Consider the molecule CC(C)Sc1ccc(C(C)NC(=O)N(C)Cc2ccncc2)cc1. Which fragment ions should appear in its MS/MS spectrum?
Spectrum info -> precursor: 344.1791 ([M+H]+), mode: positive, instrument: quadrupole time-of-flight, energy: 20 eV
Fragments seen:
179.090[100%] (C11H15S+);344.180[54%] (C19H26N3OS+);166.098[36%] (C8H12N3O+);165.090[7%] (C8H11N3O+);137.042[6%] (C8H9S+);181.086[5%];121.076[4%] (C7H9N2+)
Collision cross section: 179.3
